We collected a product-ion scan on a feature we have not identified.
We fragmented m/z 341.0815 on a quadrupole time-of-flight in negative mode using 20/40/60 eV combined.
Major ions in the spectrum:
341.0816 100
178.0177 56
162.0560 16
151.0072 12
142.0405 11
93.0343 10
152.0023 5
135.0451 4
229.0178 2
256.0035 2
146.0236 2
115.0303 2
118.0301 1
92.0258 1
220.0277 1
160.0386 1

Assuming [M-H]-, what neutral mass results? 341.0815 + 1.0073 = 342.0888 Da.
Mass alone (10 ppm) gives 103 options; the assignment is C17H15ClN4O2, error +1.2 ppm, RDBE 12.
Main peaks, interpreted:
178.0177 C8H5ClN3-, loss of C9H9NO2
162.0560 C9H8NO2-, loss of C8H6ClN3
152.0023 C6H3ClN3-, loss of C11H11NO2
151.0072 C7H4ClN2-, loss of C10H10N2O2
142.0405 C8H4N3-, loss of C9H10ClNO2
135.0451 C8H7O2-, loss of C9H7ClN4
93.0343 C6H5O-, loss of C11H9ClN4O
Annotation: N#Cc1nc(N2CCN(C(=O)c3cccc(O)c3)CC2)ccc1Cl, C17H15ClN4O2
